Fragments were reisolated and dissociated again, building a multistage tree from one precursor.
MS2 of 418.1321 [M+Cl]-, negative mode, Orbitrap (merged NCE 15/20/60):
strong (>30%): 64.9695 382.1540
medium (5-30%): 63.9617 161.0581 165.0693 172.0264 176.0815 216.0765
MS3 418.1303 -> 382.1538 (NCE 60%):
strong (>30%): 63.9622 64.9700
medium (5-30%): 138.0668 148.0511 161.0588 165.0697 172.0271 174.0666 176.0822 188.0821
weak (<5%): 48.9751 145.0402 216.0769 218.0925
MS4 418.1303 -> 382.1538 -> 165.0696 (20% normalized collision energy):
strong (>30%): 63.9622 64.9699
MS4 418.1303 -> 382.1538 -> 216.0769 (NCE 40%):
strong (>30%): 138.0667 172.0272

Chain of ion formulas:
C16H25ClN5O4S- -(ClH)-> C16H24N5O4S- -(C11H11N3O2)-> C5H13N2O2S-
- Which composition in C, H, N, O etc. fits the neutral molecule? C16H25N5O4S
- Annotated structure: Cc1oc(-c2[nH]ncc2C(=O)N(C)C)cc1S(=O)(=O)NCCCN(C)C
- Known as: 5-(4-{[3-(DIMETHYLAMINO)PROPYL]SULFAMOYL}-5-METHYLFURAN-2-YL)-N,N-DIMETHYL-1H-PYRAZOLE-4-CARBOXAMIDE
